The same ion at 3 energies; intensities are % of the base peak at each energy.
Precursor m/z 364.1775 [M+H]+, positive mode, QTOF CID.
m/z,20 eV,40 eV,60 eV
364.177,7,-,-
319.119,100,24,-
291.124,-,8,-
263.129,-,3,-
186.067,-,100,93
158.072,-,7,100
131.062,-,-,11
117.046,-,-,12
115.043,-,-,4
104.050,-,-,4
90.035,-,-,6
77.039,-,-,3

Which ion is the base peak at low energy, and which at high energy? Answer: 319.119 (C18H15N4O2+) and 158.072 (C9H8N3+), respectively.
1. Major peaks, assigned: 319.119 C18H15N4O2+, 186.067 C10H8N3O+, 158.072 C9H8N3+, 131.062 C8H7N2+, 117.046 C7H5N2+
2. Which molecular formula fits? C20H21N5O2
3. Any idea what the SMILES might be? CCNC(=O)c1ccc(C)c(NC(=O)c2ccc(-c3ncn(C)n3)cc2)c1
